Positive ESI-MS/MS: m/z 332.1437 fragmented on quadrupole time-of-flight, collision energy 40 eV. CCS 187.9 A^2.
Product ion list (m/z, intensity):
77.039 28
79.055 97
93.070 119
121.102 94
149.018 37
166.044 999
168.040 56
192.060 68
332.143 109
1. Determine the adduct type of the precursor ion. [M+H]+
2. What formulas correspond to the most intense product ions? 192.060 C9H10N3S+; 166.044 C7H8N3S+; 149.018 C7H5N2S+; 121.102 C9H13+; 93.070 C7H9+; 79.055 C6H7+
3. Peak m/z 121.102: C9H13+
4. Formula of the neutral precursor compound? C17H21N3O2S
5. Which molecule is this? 2-({5-methylthieno[2,3-d]pyrimidin-4-yl}amino)spiro[3.5]nonane-7-carboxylic acid
6. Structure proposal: Cc1csc2ncnc(NC3CC4(CCC(C(=O)O)CC4)C3)c12
